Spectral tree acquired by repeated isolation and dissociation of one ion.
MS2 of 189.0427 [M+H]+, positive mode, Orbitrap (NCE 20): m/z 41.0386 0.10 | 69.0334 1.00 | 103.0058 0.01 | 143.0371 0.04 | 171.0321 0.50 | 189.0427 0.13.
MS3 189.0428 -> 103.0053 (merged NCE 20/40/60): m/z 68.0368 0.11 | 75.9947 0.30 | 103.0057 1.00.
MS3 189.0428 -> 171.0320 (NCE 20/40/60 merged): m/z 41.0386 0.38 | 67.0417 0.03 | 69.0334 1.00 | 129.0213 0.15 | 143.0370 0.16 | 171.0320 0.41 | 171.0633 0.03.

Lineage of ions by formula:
C7H10ClN2O2+ -(C4H6O2)-> C3H4ClN2+
C7H10ClN2O2+ -(H2O)-> C7H8ClN2O+
MolecularFormula: C7H9ClN2O2. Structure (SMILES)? CC(Cn1cc(Cl)cn1)C(=O)O.
